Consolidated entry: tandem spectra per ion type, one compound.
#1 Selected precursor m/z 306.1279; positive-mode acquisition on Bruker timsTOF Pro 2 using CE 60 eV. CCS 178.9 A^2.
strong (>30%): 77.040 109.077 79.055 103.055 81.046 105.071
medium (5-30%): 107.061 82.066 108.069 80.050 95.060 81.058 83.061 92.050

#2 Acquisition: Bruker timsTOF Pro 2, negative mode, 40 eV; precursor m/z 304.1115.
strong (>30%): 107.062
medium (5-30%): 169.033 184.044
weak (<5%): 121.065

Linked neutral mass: 305.1206 from 306.1279 as [M+H]+; 305.1188 from 304.1115 as [M-H]-
1. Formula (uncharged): C15H19N3O2S
2. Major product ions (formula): from the [M+H]+ precursor, 109.077 C6H9N2+; 103.055 C8H7+; 81.046 C4H5N2+; 79.055 C6H7+; 77.040 C6H5+
3. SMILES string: CCc1ccc(S(=O)(=O)N2Cc3c[nH]nc3C(C)C2)cc1
